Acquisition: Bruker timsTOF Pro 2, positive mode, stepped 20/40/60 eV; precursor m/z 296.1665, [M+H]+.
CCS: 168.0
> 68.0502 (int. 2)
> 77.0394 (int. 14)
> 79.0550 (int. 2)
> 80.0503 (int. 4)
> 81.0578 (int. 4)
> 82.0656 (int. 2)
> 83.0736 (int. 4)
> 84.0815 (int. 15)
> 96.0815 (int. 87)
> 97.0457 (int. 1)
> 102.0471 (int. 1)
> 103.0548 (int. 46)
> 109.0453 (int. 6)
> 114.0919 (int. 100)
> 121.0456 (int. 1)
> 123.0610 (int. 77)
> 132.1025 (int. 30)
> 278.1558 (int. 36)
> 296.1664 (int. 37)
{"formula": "C16H22FNO3", "fragments": "278.1558 C16H21FNO2+; 132.1025 C6H14NO2+; 123.0610 C8H8F+; 114.0919 C6H12NO+; 109.0453 C7H6F+; 96.0815 C6H10N+; 84.0815 C5H10N+; 81.0578 C5H7N+", "diagnostic_ions": "109.0453 = fluorobenzyl; 84.0815 = tetrahydropyridinium (piperidine type)", "groups": "amide; alcohol; benzene ring; piperidine; aryl fluoride", "smiles": "CC(CC(=O)N1CCCC(O)(CO)C1)c1ccc(F)cc1"}
